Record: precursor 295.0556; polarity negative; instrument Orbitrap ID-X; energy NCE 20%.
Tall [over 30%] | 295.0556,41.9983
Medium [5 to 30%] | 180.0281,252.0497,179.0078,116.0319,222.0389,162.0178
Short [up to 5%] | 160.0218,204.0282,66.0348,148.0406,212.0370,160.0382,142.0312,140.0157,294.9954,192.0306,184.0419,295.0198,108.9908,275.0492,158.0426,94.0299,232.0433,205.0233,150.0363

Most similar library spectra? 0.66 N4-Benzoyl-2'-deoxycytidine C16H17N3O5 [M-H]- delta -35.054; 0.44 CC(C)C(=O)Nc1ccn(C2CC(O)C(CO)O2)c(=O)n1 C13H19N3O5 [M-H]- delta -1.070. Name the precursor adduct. [M-H]-. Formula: C10H11F3N2O5. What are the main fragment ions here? 252.0497 C9H9F3NO4-, 179.0078 C5H2F3N2O2-, 41.9983 CNO-. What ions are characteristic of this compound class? 41.9983 = cyanate. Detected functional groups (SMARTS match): alcohol; pyrimidine; trifluoromethyl. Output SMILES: O=c1[nH]c(=O)n(C2CC(O)C(CO)O2)cc1C(F)(F)F. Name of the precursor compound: Trifluridine.
